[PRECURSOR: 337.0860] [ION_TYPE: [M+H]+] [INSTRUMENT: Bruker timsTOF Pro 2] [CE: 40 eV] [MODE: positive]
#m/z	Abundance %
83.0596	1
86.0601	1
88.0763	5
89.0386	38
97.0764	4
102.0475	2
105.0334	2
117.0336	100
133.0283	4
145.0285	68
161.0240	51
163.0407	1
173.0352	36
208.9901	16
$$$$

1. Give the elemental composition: C15H16N2O5S
2. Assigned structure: COCCN(CCC#N)S(=O)(=O)c1ccc2oc(=O)ccc2c1
